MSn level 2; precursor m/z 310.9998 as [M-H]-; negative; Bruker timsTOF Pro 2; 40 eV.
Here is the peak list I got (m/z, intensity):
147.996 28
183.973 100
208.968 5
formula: C13H10Cl2N2O3
smiles: O=C(NC1(C(=O)O)CC1)c1[nH]c2ccc(Cl)cc2c1Cl
